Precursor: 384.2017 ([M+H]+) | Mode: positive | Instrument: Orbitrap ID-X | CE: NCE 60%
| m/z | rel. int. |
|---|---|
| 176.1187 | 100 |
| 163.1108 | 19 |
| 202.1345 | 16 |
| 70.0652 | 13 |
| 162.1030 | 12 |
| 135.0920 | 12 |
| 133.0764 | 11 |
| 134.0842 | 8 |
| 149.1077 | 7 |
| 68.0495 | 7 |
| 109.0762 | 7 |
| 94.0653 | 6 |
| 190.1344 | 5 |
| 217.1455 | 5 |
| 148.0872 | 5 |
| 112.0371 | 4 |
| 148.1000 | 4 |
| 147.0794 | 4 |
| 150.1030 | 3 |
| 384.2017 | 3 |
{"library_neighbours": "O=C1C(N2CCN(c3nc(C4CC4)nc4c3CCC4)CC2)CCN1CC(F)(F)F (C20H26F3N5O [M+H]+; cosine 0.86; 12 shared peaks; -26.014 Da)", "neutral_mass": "383.1933", "formula": "C18H24F3N5O", "fragments": "176.1187 C10H14N3+, 162.1030 C9H12N3+, 135.0920 C8H11N2+, 133.0764 C8H9N2+, 70.0652 C4H8N+", "diagnostic_ions": "70.0652 = pyrrolinium (proline/pyrrolidine immonium)", "smiles": "c1(C2CC2)nc(C)cc(N2CCN(C3CCN(CC(F)(F)F)C3=O)CC2)n1", "name": "3-[4-(2-cyclopropyl-6-methylpyrimidin-4-yl)piperazin-1-yl]-1-(2,2,2-trifluoroethyl)pyrrolidin-2-one"}
